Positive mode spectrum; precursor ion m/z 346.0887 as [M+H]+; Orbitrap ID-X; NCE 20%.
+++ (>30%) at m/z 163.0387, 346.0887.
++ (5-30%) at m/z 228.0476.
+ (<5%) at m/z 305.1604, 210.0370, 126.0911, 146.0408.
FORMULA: C15H14F3NO5
SMILES: O=C(c1ccc2c(c1)OCCO2)N1CCC(C(=O)O)(C(F)(F)F)C1
